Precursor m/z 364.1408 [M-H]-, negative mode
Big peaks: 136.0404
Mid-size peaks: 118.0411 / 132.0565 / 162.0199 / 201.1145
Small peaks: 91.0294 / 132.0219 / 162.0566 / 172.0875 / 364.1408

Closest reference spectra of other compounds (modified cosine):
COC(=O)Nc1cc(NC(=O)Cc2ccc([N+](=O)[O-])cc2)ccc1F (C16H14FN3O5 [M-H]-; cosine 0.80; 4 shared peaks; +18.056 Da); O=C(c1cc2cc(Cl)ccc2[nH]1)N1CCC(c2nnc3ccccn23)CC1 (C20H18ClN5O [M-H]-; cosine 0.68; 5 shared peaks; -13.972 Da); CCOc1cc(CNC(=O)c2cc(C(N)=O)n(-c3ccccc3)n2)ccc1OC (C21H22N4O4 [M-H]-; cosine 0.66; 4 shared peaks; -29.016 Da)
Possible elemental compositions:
C9H25F2N7O2S2 (+0.4 ppm), C19H19N5O3 (-2.0 ppm), C16H25F2NO4S (+2.3 ppm), C15H23N7S2 (+6.7 ppm), C22H23NO2S (+8.6 ppm); 73 CHNOPSFCl formulas within 10 ppm
Neutral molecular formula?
C19H19N5O3
Major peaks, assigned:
162.0199 C8H4NO3-; 136.0404 C7H6NO2-; 132.0565 C7H6N3-
Top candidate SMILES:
O=C(Cc1ccc([N+](=O)[O-])cc1)N1CCCC(c2nnc3ccccn23)C1
MS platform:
Bruker timsTOF Pro 2
Which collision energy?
40 eV
CCS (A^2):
192.1
